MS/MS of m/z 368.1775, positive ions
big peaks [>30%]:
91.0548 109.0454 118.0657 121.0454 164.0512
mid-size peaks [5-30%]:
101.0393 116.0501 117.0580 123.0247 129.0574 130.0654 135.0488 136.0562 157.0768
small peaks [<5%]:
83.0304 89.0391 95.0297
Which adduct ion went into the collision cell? [M+H]+. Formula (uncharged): C21H22FN3O2. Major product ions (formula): 164.0512 C9H7FNO+, 136.0562 C8H7FN+, 130.0654 C9H8N+, 129.0574 C9H7N+, 109.0454 C7H6F+. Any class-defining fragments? 109.0454 = fluorobenzyl. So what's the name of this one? N-{[5-(4-fluorophenyl)-1,3-oxazol-2-yl]methyl}-2-[(morpholin-4-yl)methyl]aniline. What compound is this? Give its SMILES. Fc1ccc(-c2cnc(CNc3ccccc3CN3CCOCC3)o2)cc1. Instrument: Bruker timsTOF Pro 2. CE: 60 eV. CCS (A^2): 188.3.
